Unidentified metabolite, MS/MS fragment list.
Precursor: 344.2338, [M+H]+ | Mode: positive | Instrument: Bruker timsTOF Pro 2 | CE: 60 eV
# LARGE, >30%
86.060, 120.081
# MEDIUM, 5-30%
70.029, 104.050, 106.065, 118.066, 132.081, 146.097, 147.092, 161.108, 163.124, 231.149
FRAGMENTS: 161.108 C10H13N2+; 120.081 C8H10N+; 86.060 C4H8NO+
FORMULA: C20H29N3O2
GROUPS: amide; aniline nitrogen; benzene ring; piperazine
SMILES: O=C(CC1CCC1)NCCCC(=O)N1CCN(c2ccccc2)CC1
